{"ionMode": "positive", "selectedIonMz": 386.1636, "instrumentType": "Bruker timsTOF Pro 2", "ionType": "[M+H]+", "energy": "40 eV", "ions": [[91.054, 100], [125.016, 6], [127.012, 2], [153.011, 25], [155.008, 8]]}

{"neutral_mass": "385.1557", "formula": "C21H24ClN3O2", "precursor_ion": "C21H25ClN3O2+", "fragments": "153.011 C8H6ClO+, 125.016 C7H6Cl+, 91.054 C7H7+", "diagnostic_ions": "125.016 = chlorobenzyl; 91.054 = benzyl/tropylium", "smiles": "Cc1ccc(Cl)cc1C(=O)N1CCN(C(=O)N(C)Cc2ccccc2)CC1"}
